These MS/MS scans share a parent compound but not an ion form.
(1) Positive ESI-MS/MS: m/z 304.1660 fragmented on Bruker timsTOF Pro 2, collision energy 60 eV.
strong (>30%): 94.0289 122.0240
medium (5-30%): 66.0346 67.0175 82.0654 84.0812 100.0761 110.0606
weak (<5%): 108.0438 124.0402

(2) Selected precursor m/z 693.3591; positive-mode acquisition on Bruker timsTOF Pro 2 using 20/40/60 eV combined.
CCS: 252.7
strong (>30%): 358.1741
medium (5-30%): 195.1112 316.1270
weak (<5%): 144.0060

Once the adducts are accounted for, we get 335.1849 from 304.1660 as [M+H-CH3OH]+; 335.1849 from 693.3591 as [2M+Na]+.
{"formula": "C17H25N3O4", "fragments": "from the [2M+Na]+ precursor, 358.1741 C17H25N3NaO4+; 316.1270 C14H19N3NaO4+; 195.1112 C8H16N2NaO2+; 144.0060 C6H3NNaO2+", "smiles": "CNC(=O)C1(COC)CCCN1C(=O)c1cccnc1OC(C)C", "name": "2-(methoxymethyl)-N-methyl-1-[2-(propan-2-yloxy)pyridine-3-carbonyl]pyrrolidine-2-carboxamide"}
